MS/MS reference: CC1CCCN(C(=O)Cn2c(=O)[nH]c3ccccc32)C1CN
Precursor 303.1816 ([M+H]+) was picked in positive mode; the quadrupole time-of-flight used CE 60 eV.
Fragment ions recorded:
HIGH [>30%]: 119.061, 147.056 | MID [5-30%]: 92.050, 95.086, 112.113 | LOW [<5%]: 93.070, 96.081
Collision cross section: 170.7
